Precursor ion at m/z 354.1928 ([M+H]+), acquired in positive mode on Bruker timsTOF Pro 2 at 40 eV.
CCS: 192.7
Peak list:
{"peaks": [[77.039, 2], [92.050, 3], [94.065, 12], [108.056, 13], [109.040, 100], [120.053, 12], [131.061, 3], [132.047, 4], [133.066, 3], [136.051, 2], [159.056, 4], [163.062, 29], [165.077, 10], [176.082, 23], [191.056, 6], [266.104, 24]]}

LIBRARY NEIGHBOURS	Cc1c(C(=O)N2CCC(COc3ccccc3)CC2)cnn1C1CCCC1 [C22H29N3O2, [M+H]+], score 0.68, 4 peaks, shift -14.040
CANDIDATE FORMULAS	C19H23N5O2 (+1.0 ppm), C16H24FN5O3 (-2.2 ppm), C17H28N3O3P (-3.7 ppm), C11H28ClN9S (-6.1 ppm), C14H21F2N9 (-9.3 ppm); 34 CHNOPSFCl formulas within 10 ppm
FORMULA	C19H23N5O2
FRAGMENTS	266.104 C14H12N5O+, 191.056 C8H7N4O2+, 176.082 C9H10N3O+, 165.077 C7H9N4O+, 163.062 C7H7N4O+, 94.065 C6H8N+, 92.050 C6H6N+
DIAGNOSTIC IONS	77.039 = phenyl
GROUPS	amide, benzene ring, pyrazole
SMILES	CCC(CC)n1nc(C)cc1-c1nc(CC(=O)Nc2ccccc2)no1
